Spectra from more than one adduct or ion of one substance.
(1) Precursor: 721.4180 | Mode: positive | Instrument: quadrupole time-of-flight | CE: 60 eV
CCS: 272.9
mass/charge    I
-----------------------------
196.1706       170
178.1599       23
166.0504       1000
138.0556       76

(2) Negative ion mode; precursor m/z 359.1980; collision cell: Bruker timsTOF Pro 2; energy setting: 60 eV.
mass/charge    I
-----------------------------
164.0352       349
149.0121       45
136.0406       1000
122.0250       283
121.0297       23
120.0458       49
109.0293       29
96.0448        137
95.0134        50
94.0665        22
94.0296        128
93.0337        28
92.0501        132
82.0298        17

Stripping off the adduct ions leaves 360.2054 from 721.4180 as [2M+H]+, 360.2053 from 359.1980 as [M-H]-.
FORMULA	C20H28N2O4
FRAGMENTS	from the [M-H]- precursor, 164.0352 C8H6NO3-, 136.0406 C7H6NO2-, 122.0250 C6H4NO2-, 96.0448 C5H6NO-, 92.0501 C6H6N-
SMILES	Cc1cc(O)cc(=O)n1CC(=O)N1CC(C)(C)OC2(CC3CCC2C3)C1
